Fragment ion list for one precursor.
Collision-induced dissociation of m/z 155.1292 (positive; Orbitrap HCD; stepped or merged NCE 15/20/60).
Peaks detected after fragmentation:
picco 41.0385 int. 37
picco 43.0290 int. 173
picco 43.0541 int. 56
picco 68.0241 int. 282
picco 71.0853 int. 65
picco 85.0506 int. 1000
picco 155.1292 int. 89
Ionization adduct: [M+H]+
Deduce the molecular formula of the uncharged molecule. C7H14N4
Name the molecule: Guancydine
Q: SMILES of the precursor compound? CCC(C)(C)N=C(N)NC#N
